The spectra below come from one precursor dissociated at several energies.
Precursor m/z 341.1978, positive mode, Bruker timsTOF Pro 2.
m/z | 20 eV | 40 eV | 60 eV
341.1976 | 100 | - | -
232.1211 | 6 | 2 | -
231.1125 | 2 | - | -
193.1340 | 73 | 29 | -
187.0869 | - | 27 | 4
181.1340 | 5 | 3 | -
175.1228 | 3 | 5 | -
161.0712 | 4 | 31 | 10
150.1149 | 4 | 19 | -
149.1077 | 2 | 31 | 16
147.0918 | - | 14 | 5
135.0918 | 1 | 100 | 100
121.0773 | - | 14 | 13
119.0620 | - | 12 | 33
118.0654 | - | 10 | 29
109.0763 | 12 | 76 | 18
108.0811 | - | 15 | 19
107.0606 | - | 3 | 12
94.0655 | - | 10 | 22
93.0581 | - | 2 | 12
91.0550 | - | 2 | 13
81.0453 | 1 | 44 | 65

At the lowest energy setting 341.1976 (C19H25N4O2+) is the base peak; at the highest, 135.0918 (C8H11N2+) is.
Adduct	[M+H]+
Fragments	193.1340 C11H17N2O+, 187.0869 C11H11N2O+, 161.0712 C9H9N2O+, 150.1149 C9H14N2+, 149.1077 C9H13N2+, 147.0918 C9H11N2+, 135.0918 C8H11N2+, 121.0773 C7H9N2+
Formula	C19H24N4O2
Smiles	CCn1nccc1C1OCCCC1CNc1ccc2nc(C)oc2c1
Name	N-{[(2R,3S)-2-(1-ethyl-1H-pyrazol-5-yl)oxan-3-yl]methyl}-2-methyl-1,3-benzoxazol-6-amine
